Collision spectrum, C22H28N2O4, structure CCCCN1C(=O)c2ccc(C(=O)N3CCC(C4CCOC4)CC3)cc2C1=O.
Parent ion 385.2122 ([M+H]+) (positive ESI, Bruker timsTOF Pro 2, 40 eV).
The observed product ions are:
faint:
103.0180 / 160.0400 / 174.0187
moderate:
202.0866
intense:
230.0817
CCS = 206.9
